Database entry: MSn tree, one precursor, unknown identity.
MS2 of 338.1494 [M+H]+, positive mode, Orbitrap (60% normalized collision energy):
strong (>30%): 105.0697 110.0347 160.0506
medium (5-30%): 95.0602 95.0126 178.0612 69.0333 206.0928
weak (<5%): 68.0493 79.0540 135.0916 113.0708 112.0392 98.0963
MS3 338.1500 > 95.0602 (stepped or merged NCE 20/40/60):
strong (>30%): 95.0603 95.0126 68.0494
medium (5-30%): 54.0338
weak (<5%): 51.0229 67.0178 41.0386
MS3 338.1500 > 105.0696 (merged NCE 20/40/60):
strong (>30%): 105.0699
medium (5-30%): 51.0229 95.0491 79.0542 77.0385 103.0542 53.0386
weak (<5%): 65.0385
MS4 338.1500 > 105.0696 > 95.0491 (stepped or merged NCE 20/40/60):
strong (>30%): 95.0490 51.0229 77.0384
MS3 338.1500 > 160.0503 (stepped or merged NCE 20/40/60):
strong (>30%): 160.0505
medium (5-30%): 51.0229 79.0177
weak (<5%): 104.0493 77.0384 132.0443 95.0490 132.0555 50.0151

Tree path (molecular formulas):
C19H20N3O3+ -(C14H13NO3)-> C5H7N2+
C19H20N3O3+ -(C11H11N3O3)-> C8H9+
C19H20N3O3+ -(C11H14O2)-> C8H6N3O+
- Suggest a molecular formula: C19H19N3O3
- Molecular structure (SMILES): c1(-c2nc(C3CCN(C(=O)Cc4ccccc4C)C3)no2)ccco1
